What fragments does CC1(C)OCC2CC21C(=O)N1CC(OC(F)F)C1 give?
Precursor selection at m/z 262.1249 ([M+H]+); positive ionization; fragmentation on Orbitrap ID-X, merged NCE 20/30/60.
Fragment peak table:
strong (>30%): 56.013 [C2H2NO+] 111.080 [C7H11O+] 139.075 [C8H11O2+] 162.072 [C7H10F2NO+] 262.125 [C12H18F2NO3+]
medium (5-30%): 55.054 [C4H7+] 65.038 [C5H5+] 67.054 [C5H7+] 69.070 [C5H9+] 70.065 [C4H8N+] 91.054 [C7H7+] 93.070 [C7H9+] 94.065 [C6H8N+] 95.049 [C6H7O+] 164.088 [C7H12F2NO+] 244.115 [C12H16F2NO2+] 245.084
weak (<5%): 102.035 [C4H5FNO+]
